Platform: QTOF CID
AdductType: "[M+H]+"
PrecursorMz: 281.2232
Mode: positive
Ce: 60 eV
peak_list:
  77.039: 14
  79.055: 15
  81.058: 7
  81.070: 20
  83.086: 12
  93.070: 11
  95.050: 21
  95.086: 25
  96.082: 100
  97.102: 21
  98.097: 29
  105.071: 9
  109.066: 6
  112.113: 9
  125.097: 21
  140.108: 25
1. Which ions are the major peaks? 140.108 C8H14NO+, 125.097 C8H13O+, 98.097 C6H12N+, 97.102 C7H13+, 96.082 C6H10N+, 95.086 C7H11+, 95.050 C6H7O+, 81.070 C6H9+
2. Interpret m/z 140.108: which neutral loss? C8H15NO
3. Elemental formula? C16H28N2O2
4. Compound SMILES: CC1(C)C(C(=O)N2CCCC(CC(N)=O)CC2)C1(C)C
